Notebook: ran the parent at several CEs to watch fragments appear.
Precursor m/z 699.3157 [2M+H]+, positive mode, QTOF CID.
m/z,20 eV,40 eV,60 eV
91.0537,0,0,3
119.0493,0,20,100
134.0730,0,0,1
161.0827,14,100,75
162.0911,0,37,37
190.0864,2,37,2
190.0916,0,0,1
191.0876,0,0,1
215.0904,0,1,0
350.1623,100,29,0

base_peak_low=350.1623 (C19H20N5O2+); base_peak_high=119.0493 (C8H7O+)
Fragments: 350.1623 C19H20N5O2+; 190.0864 C11H12NO2+; 162.0911 C10H12NO+; 161.0827 C8H9N4+; 119.0493 C8H7O+
Formula: C19H19N5O2
Smiles: Cc1cccc(C(=O)NC(C)C(=O)Nc2ccc(-c3nnc[nH]3)cc2)c1
